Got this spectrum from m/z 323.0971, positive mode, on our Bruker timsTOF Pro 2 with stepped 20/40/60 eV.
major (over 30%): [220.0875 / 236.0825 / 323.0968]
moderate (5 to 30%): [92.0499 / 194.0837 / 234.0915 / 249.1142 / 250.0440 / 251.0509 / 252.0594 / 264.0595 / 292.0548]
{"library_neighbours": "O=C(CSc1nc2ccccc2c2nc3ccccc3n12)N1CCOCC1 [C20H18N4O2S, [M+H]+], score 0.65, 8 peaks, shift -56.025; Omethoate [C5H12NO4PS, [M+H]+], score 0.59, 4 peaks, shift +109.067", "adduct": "[M+H]+", "neutral_mass": "322.0888", "formula": "C17H14N4OS", "fragments": "292.0548 C16H10N3OS+; 264.0595 C15H10N3S+; 252.0594 C14H10N3S+; 250.0440 C14H8N3S+; 220.0875 C14H10N3+", "smiles": "CNC(=O)CSc1nc2ccccc2c2nc3ccccc3n12"}
